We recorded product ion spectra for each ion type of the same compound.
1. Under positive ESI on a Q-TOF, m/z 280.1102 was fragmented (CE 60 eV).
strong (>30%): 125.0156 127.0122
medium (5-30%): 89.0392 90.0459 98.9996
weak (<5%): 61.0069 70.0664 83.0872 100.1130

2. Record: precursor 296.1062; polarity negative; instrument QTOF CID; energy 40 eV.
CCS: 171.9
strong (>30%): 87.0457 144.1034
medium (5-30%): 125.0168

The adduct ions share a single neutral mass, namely 297.1135 from 280.1102 as [M+H-H2O]+, 297.1135 from 296.1062 as [M-H]-.
Molecular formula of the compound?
C15H20ClNO3
Which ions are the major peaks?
from the [M-H]- precursor, 144.1034 C7H14NO2-; 125.0168 C7H6Cl-; 87.0457 C4H7O2-
Annotated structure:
CC(C)(NC(=O)Cc1cccc(Cl)c1)C(C)(C)C(=O)O
